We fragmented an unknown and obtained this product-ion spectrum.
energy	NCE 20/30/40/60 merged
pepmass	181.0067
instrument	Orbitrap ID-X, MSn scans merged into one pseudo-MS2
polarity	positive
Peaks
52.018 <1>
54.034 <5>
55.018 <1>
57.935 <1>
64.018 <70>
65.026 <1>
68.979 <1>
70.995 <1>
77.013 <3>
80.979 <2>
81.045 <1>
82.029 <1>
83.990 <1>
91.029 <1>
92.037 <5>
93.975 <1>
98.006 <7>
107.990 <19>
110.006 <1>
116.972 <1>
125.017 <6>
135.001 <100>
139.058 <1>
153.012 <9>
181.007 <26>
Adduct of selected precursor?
[M+H]+
Neutral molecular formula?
C7H4N2O2S
Any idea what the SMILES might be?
O=C(O)c1ncnc2sccc12
